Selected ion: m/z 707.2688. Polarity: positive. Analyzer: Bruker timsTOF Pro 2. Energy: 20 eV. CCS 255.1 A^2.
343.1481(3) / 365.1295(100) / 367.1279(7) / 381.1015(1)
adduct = [2M+Na]+
neutral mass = 342.1402
formula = C19H22N2O2S
fragments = 365.1295 C19H22N2NaO2S+
